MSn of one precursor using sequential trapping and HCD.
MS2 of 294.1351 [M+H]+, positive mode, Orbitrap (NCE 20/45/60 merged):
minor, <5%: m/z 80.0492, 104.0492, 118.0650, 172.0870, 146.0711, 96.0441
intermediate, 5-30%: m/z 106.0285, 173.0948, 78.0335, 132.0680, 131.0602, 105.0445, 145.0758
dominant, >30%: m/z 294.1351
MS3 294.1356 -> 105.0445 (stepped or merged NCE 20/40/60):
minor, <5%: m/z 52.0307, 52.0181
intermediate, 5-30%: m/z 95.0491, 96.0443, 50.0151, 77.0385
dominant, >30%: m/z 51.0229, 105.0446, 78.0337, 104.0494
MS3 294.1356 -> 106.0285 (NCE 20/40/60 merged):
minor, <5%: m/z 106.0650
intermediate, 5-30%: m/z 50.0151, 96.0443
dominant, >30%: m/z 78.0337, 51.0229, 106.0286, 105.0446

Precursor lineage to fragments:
C16H16N5O+ -(C10H11N3O)-> C6H5N2+
C16H16N5O+ -(C10H12N4)-> C6H4NO+
formula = C16H15N5O
smiles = Cc1nccn1-c1ccc(CNC(=O)c2cccnc2)cn1
